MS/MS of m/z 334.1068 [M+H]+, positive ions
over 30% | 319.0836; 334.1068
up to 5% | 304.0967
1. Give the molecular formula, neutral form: C20H15NO4
2. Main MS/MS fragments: 319.0836 C19H13NO4+, 304.0967 C19H14NO3+
3. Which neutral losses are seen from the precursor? CH3 (a methyl radical) to 319.0836; CH2O (formaldehyde) to 304.0967
4. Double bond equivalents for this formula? 14
5. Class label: Alkaloids and derivatives / Benzophenanthridine alkaloids
6. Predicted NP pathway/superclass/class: Alkaloids; Tyrosine alkaloids; Isoquinoline alkaloids
7. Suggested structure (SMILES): CN1Cc2c(ccc3c2OCO3)-c2ccc3cc4c(cc3c21)OCO4
8. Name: Dihydrosanguinarine
9. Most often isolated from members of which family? Papaveraceae
10. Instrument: Orbitrap ID-X
11. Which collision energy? 20% (normalized)
